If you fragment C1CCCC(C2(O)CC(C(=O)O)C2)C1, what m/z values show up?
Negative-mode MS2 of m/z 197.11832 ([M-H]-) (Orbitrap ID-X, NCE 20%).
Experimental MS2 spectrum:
pic 153.12774 intensité 16 C10H17O-
pic 179.10692 intensité 8 C11H15O2-
pic 197.11742 intensité 100 C11H17O3-
